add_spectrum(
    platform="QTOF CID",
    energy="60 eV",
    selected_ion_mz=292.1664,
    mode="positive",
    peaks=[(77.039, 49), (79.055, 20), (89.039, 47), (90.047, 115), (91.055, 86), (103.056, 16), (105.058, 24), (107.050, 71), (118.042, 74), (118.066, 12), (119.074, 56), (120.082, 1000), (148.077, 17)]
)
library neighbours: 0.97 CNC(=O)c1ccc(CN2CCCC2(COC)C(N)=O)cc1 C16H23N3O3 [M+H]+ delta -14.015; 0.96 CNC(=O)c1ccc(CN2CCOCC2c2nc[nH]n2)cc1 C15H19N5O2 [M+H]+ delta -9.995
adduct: [M+H]+
neutral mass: 291.1583
candidate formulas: C15H21N3O3 (+2.9 ppm), C13H18FN7 (-5.7 ppm), C10H22ClN7O (+5.8 ppm), C9H22N7O2P (+6.4 ppm), C15H24ClF2N (+8.9 ppm); 15 CHNOPSFCl formulas within 10 ppm
formula: C15H21N3O3
rdbe: 7
groups: amide, methoxy, tertiary amine, benzene ring, pyrrolidine
name: (2S,4S)-4-methoxy-1-{[4-(methylcarbamoyl)phenyl]methyl}pyrrolidine-2-carboxamide
smiles: CNC(=O)c1ccc(CN2CC(OC)CC2C(N)=O)cc1
